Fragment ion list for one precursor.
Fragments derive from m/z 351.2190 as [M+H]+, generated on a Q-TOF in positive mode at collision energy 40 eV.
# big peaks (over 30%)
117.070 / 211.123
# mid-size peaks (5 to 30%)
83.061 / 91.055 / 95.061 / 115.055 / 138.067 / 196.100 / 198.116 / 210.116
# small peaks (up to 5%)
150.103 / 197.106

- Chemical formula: C21H26N4O
- Groups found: lactam, secondary amine, benzene ring, imidazole
- Connectivity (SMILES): O=C1CCC(NCC=Cc2ccccc2)C(c2nccn2C)N1C1CC1
